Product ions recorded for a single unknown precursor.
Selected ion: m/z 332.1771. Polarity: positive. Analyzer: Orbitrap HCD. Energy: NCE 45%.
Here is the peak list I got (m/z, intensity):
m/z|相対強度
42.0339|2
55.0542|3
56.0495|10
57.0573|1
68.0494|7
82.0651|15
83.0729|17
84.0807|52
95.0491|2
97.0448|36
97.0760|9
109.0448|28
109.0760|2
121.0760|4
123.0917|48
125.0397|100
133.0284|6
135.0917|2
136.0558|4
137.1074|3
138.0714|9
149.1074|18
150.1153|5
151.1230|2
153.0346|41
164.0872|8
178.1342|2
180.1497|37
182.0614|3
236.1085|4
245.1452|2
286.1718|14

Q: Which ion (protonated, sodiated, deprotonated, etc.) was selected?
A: [M+H]+
Q: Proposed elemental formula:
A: C18H22FN3O2
Q: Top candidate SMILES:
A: CCn1cc(C2CCN(C(C(=O)O)c3ccccc3F)CC2)cn1
